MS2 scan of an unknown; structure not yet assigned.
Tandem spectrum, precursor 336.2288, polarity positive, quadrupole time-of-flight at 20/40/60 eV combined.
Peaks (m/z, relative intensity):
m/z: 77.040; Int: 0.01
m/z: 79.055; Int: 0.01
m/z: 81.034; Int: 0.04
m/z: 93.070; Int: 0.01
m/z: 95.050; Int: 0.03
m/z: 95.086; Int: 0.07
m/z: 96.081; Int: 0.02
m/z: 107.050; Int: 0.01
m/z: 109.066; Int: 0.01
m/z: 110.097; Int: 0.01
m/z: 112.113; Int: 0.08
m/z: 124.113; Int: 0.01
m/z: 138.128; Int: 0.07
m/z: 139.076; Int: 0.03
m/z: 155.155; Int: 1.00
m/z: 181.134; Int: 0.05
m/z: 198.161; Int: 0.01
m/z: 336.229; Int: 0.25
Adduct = [M+H]+
Formula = C18H29N3O3
Smiles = COCCC(NC(=O)N1CCCC12CCN(C)CC2)c1ccco1
